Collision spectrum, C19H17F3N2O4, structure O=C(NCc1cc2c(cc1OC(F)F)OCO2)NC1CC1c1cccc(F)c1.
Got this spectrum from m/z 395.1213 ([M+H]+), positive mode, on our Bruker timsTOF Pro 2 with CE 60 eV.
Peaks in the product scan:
strong (>30%): 151.039 [C8H7O3+] 109.045 [C7H6F+]
medium (5-30%): 153.035 [C8H6FO2+] 115.055 [C9H7+] 135.061 [C9H8F+] 133.045 [C9H6F+] 97.045 201.036 [C9H7F2O3+] 77.039 152.087 [C9H11FN+] 121.029 [C7H5O2+] 95.030 93.034
weak (<5%): 123.044 [C7H7O2+] 137.064 [C8H8FN+] 83.030
Collision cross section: 187.4
